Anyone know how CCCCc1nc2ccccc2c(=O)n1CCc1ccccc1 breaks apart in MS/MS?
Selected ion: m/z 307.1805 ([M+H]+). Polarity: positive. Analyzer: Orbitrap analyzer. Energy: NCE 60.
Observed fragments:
strong (>30%): 203.1180 105.0697
medium (5-30%): 160.0631 103.0541 79.0541
weak (<5%): 161.0710 120.0443 95.0490
